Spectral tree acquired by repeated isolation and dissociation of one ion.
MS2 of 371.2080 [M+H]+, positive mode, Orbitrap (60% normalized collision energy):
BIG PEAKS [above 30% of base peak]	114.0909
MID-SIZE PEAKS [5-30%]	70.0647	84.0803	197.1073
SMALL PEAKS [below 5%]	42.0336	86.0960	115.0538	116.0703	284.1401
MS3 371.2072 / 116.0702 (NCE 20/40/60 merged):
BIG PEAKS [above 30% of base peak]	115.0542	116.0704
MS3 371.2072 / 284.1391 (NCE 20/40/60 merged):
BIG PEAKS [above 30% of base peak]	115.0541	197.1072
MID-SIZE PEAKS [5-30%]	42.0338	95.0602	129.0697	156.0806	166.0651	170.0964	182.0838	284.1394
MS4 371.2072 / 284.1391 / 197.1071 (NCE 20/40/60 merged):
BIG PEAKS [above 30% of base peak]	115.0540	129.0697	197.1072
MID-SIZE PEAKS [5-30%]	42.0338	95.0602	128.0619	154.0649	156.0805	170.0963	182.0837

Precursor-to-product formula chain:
C20H27N4O3+, minus C15H17N3O gives C5H10NO2+
C20H27N4O3+, minus C4H9NO gives C16H18N3O2+, minus C3H5NO2 gives C13H13N2+
{"formula": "C20H26N4O3", "smiles": "Cn1cc(C2CN(C(=O)OCCN3CCOCC3)Cc3ccccc32)cn1"}
